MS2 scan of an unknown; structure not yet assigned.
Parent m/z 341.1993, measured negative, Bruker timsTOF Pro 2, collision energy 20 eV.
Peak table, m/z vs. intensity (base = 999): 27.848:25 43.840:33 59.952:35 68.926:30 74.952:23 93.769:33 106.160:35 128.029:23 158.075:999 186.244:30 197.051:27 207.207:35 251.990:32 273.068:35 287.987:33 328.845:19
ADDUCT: [M-H]-
NEUTRAL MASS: 342.2056
PRECURSOR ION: C19H25N4O2-
FRAGMENTS: 158.075 C9H8N3-
FORMULA: C19H26N4O2
SMILES: CC(C)n1nc(-c2ccccc2)cc1NC(=O)NC1CCC(O)CC1
